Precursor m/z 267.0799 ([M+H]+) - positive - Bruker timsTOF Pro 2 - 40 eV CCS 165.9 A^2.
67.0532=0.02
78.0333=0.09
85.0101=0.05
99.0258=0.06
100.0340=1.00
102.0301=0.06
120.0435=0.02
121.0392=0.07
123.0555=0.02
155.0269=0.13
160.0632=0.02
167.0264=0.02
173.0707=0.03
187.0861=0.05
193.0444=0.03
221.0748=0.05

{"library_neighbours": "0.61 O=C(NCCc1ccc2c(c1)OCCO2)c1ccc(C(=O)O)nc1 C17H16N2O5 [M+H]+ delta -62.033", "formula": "C12H14N2O3S", "fragments": "121.0392 C6H5N2O+, 100.0340 C5H8S+, 78.0333 C5H4N+", "groups": "carboxylic acid; amide; thioether; pyridine", "name": "5-{[(thiolan-2-yl)methyl]carbamoyl}pyridine-2-carboxylic acid", "smiles": "O=C(NCC1CCCS1)c1ccc(C(=O)O)nc1"}
